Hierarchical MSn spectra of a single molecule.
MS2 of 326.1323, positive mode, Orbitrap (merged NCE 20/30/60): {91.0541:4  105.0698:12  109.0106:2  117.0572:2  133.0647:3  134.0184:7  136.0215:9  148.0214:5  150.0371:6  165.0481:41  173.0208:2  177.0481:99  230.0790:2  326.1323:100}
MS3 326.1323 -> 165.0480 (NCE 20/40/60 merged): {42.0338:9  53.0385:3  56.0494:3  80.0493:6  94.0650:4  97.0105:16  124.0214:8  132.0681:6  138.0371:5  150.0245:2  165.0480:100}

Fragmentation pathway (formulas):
C18H20N3OS+ -(C10H11NO)-> C8H9N2S+
Adduct: [M+H]+
Formula: C18H19N3OS
Smiles: Cn1nc(-c2cccs2)cc1CNC(=O)CCc1ccccc1
